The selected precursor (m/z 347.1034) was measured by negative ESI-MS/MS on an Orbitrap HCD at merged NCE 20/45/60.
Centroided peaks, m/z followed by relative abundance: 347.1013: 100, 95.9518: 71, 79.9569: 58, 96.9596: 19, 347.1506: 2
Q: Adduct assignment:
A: [M-H]-
Q: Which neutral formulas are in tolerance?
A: C12H20N4O6S (+0.9 ppm), C10H20ClF3N6S (-1.2 ppm), C14H21ClF4O3 (-2.5 ppm), C13H16N8O2S (-2.9 ppm), C13H13F5N6 (-4.3 ppm); 49 CHNOPSFCl formulas within 5 ppm
Q: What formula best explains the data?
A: C12H20N4O6S
Q: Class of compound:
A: Organic acids and derivatives > Carboxylic acids and derivatives
Q: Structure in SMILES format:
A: O=C(NC1CCNCC1)C1CCC2CN1C(=O)N2OS(=O)(=O)O
Q: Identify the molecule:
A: Relebactam
